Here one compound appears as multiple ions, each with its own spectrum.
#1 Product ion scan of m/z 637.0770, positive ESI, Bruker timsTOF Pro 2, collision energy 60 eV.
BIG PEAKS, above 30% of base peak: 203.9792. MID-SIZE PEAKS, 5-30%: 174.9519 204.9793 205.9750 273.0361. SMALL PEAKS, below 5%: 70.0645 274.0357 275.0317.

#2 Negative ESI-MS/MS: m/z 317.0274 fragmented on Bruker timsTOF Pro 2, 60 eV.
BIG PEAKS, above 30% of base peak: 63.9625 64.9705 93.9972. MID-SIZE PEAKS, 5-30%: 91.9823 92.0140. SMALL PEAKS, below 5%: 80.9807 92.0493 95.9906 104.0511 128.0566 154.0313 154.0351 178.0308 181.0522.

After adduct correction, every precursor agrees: 318.0349 from 637.0770 as [2M+H]+, 318.0347 from 317.0274 as [M-H]-.
1. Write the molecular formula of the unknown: C11H14N2O5S2
2. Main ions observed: from the [2M+H]+ precursor, 273.0361 C10H13N2O3S2+, 203.9792 C6H6NO3S2+, 174.9519 C5H3O3S2+, 70.0645 C4H8N+
3. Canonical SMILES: CNS(=O)(=O)c1csc(C(=O)N2CCCC2C(=O)O)c1
